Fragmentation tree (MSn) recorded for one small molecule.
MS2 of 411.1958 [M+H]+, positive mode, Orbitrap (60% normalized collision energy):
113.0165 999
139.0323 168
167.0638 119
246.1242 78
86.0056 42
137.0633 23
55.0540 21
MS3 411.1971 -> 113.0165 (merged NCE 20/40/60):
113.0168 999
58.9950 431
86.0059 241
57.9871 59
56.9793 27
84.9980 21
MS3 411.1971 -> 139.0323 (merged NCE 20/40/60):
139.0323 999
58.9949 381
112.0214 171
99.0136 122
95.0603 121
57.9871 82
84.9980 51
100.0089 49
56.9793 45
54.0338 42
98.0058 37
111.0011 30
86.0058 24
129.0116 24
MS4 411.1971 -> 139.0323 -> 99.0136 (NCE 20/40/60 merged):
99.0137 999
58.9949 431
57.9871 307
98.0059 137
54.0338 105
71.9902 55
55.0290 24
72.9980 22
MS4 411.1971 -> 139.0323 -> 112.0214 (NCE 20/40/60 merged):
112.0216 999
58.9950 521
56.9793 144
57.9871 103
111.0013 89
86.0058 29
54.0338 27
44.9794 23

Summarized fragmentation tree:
C21H27N6OS+ -(C17H22N4O)-> C4H5N2S+
C21H27N6OS+ -(C15H20N4O)-> C6H7N2S+ -(C2H2N)-> C4H5NS+
C21H27N6OS+ -(C15H20N4O)-> C6H7N2S+ -(CHN)-> C5H6NS+
formula: C21H26N6OS
smiles: Cc1nc(C(=O)NC2CCN(c3nccs3)CC2)nn1-c1ccccc1C(C)C
